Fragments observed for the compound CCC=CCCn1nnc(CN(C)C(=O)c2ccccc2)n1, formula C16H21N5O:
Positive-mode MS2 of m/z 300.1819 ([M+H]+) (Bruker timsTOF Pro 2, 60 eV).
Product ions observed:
Large	77.0390; 105.0339
Medium	118.0656
Collision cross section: 174.3
